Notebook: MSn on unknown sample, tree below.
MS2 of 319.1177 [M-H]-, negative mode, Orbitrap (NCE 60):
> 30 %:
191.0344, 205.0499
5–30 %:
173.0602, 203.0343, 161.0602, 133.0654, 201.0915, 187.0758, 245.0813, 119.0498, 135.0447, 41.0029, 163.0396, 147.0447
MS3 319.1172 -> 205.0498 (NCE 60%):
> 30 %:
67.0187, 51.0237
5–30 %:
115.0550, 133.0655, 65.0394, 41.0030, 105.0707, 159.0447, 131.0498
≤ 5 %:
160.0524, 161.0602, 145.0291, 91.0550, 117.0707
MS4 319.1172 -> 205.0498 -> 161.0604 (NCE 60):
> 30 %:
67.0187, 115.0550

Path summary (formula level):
C17H19O6- -(C6H10O2)-> C11H9O4- -(CO2)-> C10H9O2-
{"formula": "C17H20O6", "np_class": "Polyketides > Cyclic polyketides > Phthalide derivatives", "smiles": "COc1c(C)c2c(c(O)c1CC=C(C)CCC(=O)O)C(=O)OC2", "name": "mycophenolic acid", "main_genus": "Penicillium"}
